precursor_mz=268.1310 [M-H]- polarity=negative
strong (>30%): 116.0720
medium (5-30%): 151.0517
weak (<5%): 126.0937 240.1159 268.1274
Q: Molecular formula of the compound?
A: C12H19N3O4
Q: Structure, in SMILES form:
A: CCCC(NCCC(=O)Nc1cc(C)on1)C(=O)O
Q: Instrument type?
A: Bruker timsTOF Pro 2
Q: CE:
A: 20 eV
Q: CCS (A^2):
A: 171.8
